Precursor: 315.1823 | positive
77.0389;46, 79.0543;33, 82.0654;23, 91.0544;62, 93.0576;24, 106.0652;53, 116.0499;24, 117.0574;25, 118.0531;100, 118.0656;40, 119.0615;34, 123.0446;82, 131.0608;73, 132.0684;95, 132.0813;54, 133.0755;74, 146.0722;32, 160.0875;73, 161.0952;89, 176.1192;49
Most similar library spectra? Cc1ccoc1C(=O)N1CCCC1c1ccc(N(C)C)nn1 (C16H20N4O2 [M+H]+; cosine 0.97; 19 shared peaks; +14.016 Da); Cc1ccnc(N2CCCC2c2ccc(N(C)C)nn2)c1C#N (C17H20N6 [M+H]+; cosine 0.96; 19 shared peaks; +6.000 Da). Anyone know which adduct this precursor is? [M+H]+. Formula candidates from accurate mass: C17H22N4O2 (+2.4 ppm), C9H26N6O4S (+4.5 ppm), C14H26N4O2S (-8.4 ppm), C11H27ClN4O4 (+9.4 ppm); 28 CHNOPSFCl formulas within 10 ppm. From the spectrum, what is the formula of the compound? C17H22N4O2. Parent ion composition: C17H23N4O2+. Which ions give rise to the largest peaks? 132.0684 C8H8N2+, 123.0446 C7H7O2+, 118.0531 C7H6N2+. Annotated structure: Cc1cc(C)c(C(=O)N2CCCC2c2ccc(N(C)C)nn2)o1. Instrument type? Bruker timsTOF Pro 2. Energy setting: 60 eV. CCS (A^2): 176.9.
